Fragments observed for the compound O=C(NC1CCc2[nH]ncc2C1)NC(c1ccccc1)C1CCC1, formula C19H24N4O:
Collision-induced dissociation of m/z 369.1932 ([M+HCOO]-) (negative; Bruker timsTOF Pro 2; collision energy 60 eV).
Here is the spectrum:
Product m/z   INTENSITY
-----------------------
    93.0450          22
   102.0353          16
   125.0379           6
   136.0879         100
   158.0601          24
CCS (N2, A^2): 194.7
